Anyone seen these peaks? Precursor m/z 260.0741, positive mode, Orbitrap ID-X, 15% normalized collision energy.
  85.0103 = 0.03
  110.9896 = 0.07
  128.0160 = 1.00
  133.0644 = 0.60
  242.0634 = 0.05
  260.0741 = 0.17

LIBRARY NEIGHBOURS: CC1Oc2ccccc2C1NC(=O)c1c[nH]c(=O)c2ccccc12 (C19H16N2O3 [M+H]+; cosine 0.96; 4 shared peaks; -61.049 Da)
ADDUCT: [M+H]+
NEUTRAL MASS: 259.0667
CANDIDATE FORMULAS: C14H13NO2S (+0.5 ppm), C7H13N7S2 (-2.2 ppm), C9H16F3NS2 (-3.1 ppm); 12 CHNOPSFCl formulas within 5 ppm
FORMULA: C14H13NO2S
PRECURSOR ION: C14H14NO2S+
FRAGMENTS: 242.0634 C14H12NOS+; 133.0644 C9H9O+; 128.0160 C5H6NOS+; 110.9896 C5H3OS+
SMILES: c1sccc1C(=O)NC1c2ccccc2CC1O
